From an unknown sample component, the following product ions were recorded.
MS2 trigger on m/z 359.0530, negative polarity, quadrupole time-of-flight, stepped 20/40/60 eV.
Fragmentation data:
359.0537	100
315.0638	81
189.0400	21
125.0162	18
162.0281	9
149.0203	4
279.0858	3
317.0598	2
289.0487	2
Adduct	[M-H]-
Formula	C14H12ClF3N4O2
Smiles	C1Cn2c(nnc2C(F)(F)F)CN1Cc1cc(C(=O)O)ccc1Cl
Name	4-chloro-3-{[3-(trifluoromethyl)-5H,6H,7H,8H-[1,2,4]triazolo[4,3-a]pyrazin-7-yl]methyl}benzoic acid
